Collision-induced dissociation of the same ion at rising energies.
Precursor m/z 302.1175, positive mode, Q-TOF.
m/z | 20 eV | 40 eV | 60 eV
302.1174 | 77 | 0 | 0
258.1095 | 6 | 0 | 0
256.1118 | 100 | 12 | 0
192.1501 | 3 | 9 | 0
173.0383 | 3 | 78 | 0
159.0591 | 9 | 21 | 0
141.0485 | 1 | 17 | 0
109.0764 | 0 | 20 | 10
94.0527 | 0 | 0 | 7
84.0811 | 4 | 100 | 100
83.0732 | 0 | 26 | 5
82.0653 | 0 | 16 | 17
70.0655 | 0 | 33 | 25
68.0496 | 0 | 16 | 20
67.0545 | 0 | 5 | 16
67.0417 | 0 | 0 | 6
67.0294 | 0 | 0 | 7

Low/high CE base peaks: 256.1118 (C11H18N3O2S+) / 84.0811 (C5H10N+).
Precursor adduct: [M+H]+. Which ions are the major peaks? 256.1118 C11H18N3O2S+, 173.0383 C6H9N2O2S+, 109.0764 C6H9N2+, 84.0811 C5H10N+, 83.0732 C5H9N+, 82.0653 C5H8N+, 70.0655 C4H8N+, 68.0496 C4H6N+. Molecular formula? C12H19N3O4S. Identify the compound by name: rac-(2R,5R)-5-methyl-1-{[2-(propan-2-yl)-1H-imidazol-4-yl]sulfonyl}pyrrolidine-2-carboxylic acid. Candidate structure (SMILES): CC(C)c1nc(S(=O)(=O)N2C(C)CCC2C(=O)O)c[nH]1.
